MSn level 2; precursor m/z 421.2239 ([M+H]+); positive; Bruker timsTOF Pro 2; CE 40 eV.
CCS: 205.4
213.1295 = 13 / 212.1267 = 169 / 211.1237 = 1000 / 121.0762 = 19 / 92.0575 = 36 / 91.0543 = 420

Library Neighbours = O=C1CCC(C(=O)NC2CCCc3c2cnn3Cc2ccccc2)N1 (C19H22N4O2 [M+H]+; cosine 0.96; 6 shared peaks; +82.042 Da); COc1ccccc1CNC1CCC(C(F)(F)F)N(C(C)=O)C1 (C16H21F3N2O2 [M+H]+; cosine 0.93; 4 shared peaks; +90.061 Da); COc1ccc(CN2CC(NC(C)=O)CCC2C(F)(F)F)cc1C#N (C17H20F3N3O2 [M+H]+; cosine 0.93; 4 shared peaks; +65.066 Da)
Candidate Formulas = C24H28N4O3 (+1.1 ppm), C18H29N8O2P (+3.6 ppm), C24H33FO3S (+7.6 ppm), C19H34ClFN4OS (+9.6 ppm); 101 CHNOPSFCl formulas within 10 ppm
Formula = C24H28N4O3
Fragments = 211.1237 C14H15N2+; 91.0543 C7H7+
Name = N-(1-benzyl-4,5,6,7-tetrahydro-1H-indazol-4-yl)-2-(1,3-dioxo-octahydro-1H-isoindol-2-yl)acetamide
Smiles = O=C(CN1C(=O)C2CCCCC2C1=O)NC1CCCc2c1cnn2Cc1ccccc1
